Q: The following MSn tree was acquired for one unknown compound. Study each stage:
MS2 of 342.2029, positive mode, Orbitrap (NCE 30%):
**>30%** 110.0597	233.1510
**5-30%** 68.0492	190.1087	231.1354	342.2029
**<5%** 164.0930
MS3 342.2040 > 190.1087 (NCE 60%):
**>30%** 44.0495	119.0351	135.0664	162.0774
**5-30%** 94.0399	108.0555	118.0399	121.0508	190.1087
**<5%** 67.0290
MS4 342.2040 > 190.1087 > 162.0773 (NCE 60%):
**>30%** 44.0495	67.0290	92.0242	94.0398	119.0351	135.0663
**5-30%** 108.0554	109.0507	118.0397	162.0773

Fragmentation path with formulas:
C17H24N7O+ -(C8H12N2O)-> C9H12N5+ -(C2H4)-> C7H8N5+
{"adduct": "[M+H]+", "formula": "C17H23N7O", "smiles": "CCn1cnc2c(N3CCN(Cc4c(C)noc4C)CC3)ncnc21"}
